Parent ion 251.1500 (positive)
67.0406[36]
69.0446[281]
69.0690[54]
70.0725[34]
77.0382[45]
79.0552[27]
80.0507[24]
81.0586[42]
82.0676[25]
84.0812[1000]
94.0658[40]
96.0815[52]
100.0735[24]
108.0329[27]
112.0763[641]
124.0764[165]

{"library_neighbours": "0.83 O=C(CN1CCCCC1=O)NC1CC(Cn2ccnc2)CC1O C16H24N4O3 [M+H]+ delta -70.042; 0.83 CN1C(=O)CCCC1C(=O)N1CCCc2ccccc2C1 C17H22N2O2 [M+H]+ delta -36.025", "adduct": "[M+H]+", "neutral_mass": "250.1430", "candidate_formulas": "C12H18N4O2 (-1.0 ppm), C11H22O6 (+4.3 ppm), C11H23ClN2O2 (-8.3 ppm); 10 CHNOPSFCl formulas within 10 ppm", "formula": "C12H18N4O2", "fragments": "124.0764 C7H10NO+; 112.0763 C6H10NO+; 84.0812 C5H10N+; 69.0690 C5H9+; 69.0446 C3H5N2+", "rdbe": "6", "smiles": "C(=O)(CCn1cccn1)N1CCCC(C(N)=O)C1", "instrument": "Bruker timsTOF Pro 2", "collision_energy": "60 eV", "ccs": "151.9"}
